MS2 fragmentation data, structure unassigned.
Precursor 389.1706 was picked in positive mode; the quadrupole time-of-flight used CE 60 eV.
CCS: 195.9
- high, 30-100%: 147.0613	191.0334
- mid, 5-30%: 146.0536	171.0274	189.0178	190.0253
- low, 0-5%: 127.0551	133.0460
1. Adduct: [M+H]+
2. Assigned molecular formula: C21H25FN2O2S
3. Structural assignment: O=C(CN1CCOC2CCCCC21)NC(c1ccc(F)cc1)c1cccs1
